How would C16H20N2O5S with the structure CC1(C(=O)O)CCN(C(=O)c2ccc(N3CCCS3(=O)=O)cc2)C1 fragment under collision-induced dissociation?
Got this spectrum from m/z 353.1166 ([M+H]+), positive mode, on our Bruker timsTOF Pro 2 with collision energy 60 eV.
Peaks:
strong (>30%): 132.0448
medium (5-30%): 224.0377 148.0876 117.0577 104.0497 78.0338 77.0386
weak (<5%): 160.0757 131.0728 122.0716
Collision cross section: 186.3
